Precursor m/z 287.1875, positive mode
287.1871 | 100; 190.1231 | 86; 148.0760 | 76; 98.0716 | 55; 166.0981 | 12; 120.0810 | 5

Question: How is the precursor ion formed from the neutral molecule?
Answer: [M+H]+
Question: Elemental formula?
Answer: C16H22N4O
Question: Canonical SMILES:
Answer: c1(C)nc(C)n(C(C)CC(=O)Nc2ccc(C)cc2C)n1
Question: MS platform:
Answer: Bruker timsTOF Pro 2
Question: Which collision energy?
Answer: 20 eV
Question: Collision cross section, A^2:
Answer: 174.0
